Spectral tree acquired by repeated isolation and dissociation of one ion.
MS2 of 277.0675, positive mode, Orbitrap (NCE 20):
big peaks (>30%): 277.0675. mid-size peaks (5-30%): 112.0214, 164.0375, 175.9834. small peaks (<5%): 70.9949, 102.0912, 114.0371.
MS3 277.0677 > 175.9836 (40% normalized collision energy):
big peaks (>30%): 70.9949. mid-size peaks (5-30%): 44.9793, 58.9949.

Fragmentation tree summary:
C10H17N2O3S2+ -(C5H11NO)-> C5H6NO2S2+
ADDUCT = [M+H]+
FORMULA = C10H16N2O3S2
SMILES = COC1CCN(S(=O)(=O)c2sc(C)nc2C)C1
